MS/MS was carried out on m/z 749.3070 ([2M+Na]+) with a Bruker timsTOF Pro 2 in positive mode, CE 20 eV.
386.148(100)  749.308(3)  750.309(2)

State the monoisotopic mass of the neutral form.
363.1583
Q: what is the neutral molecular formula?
C21H21N3O3
What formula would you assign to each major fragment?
386.148 C21H21N3NaO3+
